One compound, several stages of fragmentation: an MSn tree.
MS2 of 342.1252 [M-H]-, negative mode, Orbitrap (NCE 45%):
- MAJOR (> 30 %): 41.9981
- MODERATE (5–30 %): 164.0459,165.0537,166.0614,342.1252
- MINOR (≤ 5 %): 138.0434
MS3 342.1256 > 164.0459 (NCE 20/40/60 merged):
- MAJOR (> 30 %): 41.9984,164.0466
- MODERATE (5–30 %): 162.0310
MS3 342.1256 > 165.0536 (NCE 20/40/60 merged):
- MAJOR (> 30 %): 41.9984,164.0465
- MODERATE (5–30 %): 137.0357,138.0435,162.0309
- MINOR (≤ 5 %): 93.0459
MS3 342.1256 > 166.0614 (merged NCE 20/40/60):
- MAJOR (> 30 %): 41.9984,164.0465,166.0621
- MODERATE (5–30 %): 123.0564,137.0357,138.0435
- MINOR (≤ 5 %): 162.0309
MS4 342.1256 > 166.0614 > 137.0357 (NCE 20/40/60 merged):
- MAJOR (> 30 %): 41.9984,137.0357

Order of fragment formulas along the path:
C18H17FN3O3- -(C11H11FO)-> C7H6N3O2-
C18H17FN3O3- -(C11H10FO)-> C7H7N3O2-
C18H17FN3O3- -(C11H9FO)-> C7H8N3O2- -(CH3N)-> C6H5N2O2-
1. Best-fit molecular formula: C18H18FN3O3
2. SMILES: O=C(C(c1ccc(F)cc1)C1CC1)N1CCc2c([nH]c(=O)[nH]c2=O)C1
